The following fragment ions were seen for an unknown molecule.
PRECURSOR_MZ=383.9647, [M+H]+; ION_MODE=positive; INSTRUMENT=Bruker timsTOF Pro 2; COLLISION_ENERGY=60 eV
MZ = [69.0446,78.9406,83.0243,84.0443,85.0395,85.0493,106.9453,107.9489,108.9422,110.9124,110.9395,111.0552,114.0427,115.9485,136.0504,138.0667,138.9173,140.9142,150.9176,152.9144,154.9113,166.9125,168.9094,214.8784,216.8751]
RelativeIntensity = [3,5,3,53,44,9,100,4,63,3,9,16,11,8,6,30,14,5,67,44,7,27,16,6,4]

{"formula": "C11H11Cl2N3O4S2", "smiles": "Cc1nnc(C2CN(S(=O)(=O)c3cc(Cl)sc3Cl)CCO2)o1"}
